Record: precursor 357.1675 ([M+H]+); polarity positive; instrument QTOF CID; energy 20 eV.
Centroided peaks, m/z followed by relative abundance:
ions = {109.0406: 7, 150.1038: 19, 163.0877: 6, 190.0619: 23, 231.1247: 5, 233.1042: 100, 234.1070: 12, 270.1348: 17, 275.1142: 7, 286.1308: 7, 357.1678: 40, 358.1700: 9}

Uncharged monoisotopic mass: 356.1597. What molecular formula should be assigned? C17H20N6O3. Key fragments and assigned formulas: 275.1142 C13H15N4O3+; 233.1042 C11H13N4O2+; 190.0619 C9H8N3O2+; 150.1038 C8H12N3+; 109.0406 C5H5N2O+. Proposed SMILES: Cc1oc(-c2cnn(C)c2)nc1C(=O)N1CCOC(c2cnn(C)c2)C1.
